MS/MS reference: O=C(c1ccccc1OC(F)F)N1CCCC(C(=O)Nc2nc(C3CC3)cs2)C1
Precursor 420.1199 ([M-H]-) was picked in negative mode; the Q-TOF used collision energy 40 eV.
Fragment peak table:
5-30%: [230.0828 [C13H12NO3-], 233.0755 [C12H13N2OS-]]
>30%: [136.0406 [C7H6NO2-], 139.0339 [C6H7N2S-], 250.1024 [C12H16N3OS-], 322.1013, 370.1232 [C19H20N3O3S-], 420.1209 [C20H20F2N3O3S-]]
